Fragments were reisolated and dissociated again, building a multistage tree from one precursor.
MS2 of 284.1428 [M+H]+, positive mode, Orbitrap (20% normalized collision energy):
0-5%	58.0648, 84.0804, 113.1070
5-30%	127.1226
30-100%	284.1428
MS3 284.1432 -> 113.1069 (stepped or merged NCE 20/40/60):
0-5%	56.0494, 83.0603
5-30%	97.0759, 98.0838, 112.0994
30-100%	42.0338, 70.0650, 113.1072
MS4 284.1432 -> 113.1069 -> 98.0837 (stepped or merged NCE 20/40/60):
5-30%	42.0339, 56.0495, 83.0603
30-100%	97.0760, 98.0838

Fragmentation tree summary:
C13H22N3O2S+ -(C7H9NO2S)-> C6H13N2+ -(CH3)-> C5H10N2+
formula: C13H21N3O2S
smiles: CN1CCN(C)C(CNS(=O)(=O)c2ccccc2)C1
